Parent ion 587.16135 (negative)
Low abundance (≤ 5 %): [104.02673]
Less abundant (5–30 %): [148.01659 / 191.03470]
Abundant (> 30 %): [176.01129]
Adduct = [M+HCOO]-
Formula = C24H30O14
Smiles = COc1cc2ccc(=O)oc2cc1OC1OC(COC2OC(C)C(O)C(O)C2O)C(O)C(OC(C)=O)C1O
Instrument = Orbitrap ID-X
Collision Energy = NCE 60%
